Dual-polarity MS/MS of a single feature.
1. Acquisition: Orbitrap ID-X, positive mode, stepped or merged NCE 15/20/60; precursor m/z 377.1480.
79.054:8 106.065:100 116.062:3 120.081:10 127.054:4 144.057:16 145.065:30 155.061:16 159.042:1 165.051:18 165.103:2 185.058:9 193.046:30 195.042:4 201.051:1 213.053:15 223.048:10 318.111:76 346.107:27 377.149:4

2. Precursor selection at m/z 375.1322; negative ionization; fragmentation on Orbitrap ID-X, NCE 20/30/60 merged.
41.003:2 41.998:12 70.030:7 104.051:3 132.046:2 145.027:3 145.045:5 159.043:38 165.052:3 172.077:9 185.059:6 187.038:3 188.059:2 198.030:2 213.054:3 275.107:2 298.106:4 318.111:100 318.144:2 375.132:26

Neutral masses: 376.1407 from 377.1480 as [M+H]+, 376.1395 from 375.1322 as [M-H]-.
formula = C20H19F3N2O2
fragments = from the [M+H]+ precursor, 346.107 C19H15F3NO2+, 318.111 C18H15F3NO+, 193.046 C11H7F2O+, 145.065 C10H9O+, 106.065 C7H8N+
smiles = CNC(=O)C(NC(=O)C1CC1c1ccc(C(F)(F)F)cc1)c1ccccc1
